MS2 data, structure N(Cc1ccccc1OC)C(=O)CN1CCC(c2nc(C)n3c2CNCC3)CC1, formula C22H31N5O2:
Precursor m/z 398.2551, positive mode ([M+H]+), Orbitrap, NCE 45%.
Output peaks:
42.0339; 3 "C2H4N+" | 70.0650; 100 "C4H8N+" | 91.0542; 3 "C7H7+" | 93.0697; 3 "C7H9+" | 94.0650; 10 "C6H8N+" | 96.0806; 22 "C6H10N+" | 121.0647; 46 "C8H9O+" | 149.1072; 7 "C9H13N2+" | 166.1338; 4 "C9H16N3+" | 178.1335; 2 "C10H16N3+" | 190.1338; 8 "C11H16N3+" | 192.1493; 13 "C11H18N3+" | 204.1495; 3 "C12H18N3+" | 233.1760; 61 "C13H21N4+" | 259.1436; 3 "C15H19N2O2+" | 398.2542; 6 "C22H32N5O2+"
